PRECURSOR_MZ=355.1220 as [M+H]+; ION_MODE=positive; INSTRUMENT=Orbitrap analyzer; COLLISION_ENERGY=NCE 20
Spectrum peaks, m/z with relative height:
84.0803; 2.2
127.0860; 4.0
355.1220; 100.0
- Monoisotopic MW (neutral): 354.1150
- Proposed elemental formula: C18H18N4O2S
- Proposed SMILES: O=C(Cc1ccsc1)N1CCCCC1c1nc(-c2ccncc2)no1
- Compound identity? 1-{2-[3-(PYRIDIN-4-YL)-1,2,4-OXADIAZOL-5-YL]PIPERIDIN-1-YL}-2-(THIOPHEN-3-YL)ETHAN-1-ONE
